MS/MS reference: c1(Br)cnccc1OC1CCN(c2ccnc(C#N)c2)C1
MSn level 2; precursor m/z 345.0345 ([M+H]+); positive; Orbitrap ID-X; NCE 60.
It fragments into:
strong (>30%): 132.055 172.087
medium (5-30%): 130.040 173.955
weak (<5%): 118.052 144.055 145.063
